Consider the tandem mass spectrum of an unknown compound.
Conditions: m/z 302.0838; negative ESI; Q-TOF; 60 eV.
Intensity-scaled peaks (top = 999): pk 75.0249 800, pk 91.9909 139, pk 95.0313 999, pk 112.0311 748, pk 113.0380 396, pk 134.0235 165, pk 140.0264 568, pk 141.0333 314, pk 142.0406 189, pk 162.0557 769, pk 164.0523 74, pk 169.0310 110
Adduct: [M-H]-
Formula: C16H14FNO4
Smiles: O=C(O)C1CCCN1C(=O)c1ccc(-c2ccccc2F)o1
